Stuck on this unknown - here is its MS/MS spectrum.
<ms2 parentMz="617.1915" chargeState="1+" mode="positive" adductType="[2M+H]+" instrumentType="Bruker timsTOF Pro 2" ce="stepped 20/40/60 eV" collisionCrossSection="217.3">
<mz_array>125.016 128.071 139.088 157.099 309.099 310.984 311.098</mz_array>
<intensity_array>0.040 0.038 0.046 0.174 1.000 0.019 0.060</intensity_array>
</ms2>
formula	C15H17ClN2O3
smiles	O=C1COC2CCN(C(=O)Cc3ccccc3Cl)CC2N1
